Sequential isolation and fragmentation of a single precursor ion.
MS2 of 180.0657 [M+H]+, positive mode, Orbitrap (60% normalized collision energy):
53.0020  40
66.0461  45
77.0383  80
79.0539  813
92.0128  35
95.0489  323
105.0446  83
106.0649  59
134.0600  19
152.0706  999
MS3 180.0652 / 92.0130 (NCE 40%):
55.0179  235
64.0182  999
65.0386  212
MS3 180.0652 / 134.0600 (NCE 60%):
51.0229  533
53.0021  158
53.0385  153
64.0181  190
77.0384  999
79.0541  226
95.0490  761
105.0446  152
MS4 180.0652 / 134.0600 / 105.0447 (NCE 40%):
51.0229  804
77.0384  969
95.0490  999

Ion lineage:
C9H10NO3+, minus C4H8O2 gives C5H2NO+
C9H10NO3+, minus CH2O2 gives C8H8NO+
- From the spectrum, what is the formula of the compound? C9H9NO3
- Give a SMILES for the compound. O=C(O)c1cc2c(cn1)OCCC2
- Name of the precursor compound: 2H,3H,4H-pyrano[2,3-c]pyridine-6-carboxylic acid
